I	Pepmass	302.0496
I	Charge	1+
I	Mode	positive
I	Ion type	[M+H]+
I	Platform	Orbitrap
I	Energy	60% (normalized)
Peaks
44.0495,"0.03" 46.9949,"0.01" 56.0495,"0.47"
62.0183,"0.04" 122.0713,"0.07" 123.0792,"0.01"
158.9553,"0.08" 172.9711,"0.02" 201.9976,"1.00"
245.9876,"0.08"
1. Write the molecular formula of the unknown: C11H16BrN3O2
2. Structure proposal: Brc1cnc2n1CCN(C(=O)OC(C)(C)C)C2
